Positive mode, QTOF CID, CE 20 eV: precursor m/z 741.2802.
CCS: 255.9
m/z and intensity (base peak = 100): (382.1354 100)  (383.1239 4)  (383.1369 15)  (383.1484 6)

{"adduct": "[2M+Na]+", "formula": "C16H20F3N3O3"}
